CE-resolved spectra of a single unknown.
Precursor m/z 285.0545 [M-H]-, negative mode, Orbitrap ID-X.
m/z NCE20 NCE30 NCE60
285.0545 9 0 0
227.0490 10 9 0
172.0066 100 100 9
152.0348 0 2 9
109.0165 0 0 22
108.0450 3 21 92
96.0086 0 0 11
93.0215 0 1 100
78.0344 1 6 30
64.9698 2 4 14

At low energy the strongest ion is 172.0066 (C6H6NO3S-), but at high energy 93.0215 (C5H3NO-) outgrows it.
Assign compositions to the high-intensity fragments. 172.0066 C6H6NO3S-, 108.0450 C6H6NO-, 93.0215 C5H3NO-, 78.0344 C5H4N-, 64.9698 HO2S-
Neutral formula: C11H14N2O5S
Structure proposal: C(=C)CN(CC(=O)O)S(=O)(=O)c1cncc(OC)c1
